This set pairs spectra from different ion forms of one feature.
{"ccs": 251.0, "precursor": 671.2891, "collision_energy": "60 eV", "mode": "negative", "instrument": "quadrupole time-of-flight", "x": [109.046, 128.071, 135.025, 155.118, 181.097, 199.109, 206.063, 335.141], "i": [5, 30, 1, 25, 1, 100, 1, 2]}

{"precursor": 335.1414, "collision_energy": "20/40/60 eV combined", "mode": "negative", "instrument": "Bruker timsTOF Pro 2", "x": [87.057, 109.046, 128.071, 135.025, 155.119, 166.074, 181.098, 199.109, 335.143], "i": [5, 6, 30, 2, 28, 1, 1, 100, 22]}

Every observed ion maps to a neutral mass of 336.1482 from 671.2891 as [2M-H]-; 336.1487 from 335.1414 as [M-H]-.
Q: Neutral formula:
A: C17H21FN2O4
Q: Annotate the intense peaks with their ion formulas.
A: from the [M-H]- precursor, 199.109 C9H15N2O3-; 155.119 C8H15N2O-; 128.071 C6H10NO2-; 109.046 C7H6F-; 87.057 C3H7N2O-
Q: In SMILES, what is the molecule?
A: CN(CC(=O)N1CCCC(C(=O)O)C1)C(=O)Cc1ccccc1F
